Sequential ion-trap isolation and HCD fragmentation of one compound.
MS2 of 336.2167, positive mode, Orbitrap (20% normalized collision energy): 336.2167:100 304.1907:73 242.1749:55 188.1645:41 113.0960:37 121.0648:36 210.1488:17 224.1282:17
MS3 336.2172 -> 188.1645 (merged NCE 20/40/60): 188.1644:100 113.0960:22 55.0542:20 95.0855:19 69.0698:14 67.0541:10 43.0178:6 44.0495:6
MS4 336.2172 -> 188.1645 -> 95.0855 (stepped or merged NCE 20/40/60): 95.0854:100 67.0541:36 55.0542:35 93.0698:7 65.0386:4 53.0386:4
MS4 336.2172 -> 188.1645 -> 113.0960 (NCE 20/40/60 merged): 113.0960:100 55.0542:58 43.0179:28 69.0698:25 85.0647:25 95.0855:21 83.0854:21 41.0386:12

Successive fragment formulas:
C19H30NO4+ -(C9H8O2)-> C10H22NO2+ -(C3H11NO2)-> C7H11+
C19H30NO4+ -(C9H8O2)-> C10H22NO2+ -(C3H9NO)-> C7H13O+
{"adduct": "[M+H]+", "formula": "C19H29NO4", "smiles": "COCCN(CC1(C)CCOCC1)C(=O)C(C)Oc1ccccc1"}
